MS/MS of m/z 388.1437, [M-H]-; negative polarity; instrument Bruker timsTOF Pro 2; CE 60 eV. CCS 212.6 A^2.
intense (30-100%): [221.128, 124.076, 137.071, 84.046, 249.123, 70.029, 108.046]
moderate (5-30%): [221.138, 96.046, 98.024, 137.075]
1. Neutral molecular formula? C20H24ClN3O3
2. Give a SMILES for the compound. O=C(NC1CCN(C(=O)C2CC2)CC1)C1CC(=O)N(c2cccc(Cl)c2)C1
